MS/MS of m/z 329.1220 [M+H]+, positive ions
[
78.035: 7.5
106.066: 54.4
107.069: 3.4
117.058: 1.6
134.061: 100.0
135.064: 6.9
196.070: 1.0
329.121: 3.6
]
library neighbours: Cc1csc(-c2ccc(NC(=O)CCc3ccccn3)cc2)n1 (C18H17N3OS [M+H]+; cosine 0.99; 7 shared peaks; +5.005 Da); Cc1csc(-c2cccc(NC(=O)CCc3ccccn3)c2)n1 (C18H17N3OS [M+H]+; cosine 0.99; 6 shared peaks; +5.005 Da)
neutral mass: 328.1136
formula: C17H14F2N4O
fragments: 134.061 C8H8NO+
smiles: O=C(CCc1ccccn1)Nc1cc(-c2cccc(F)c2F)n[nH]1
instrument: Bruker timsTOF Pro 2
collision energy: stepped 20/40/60 eV
ccs: 179.1
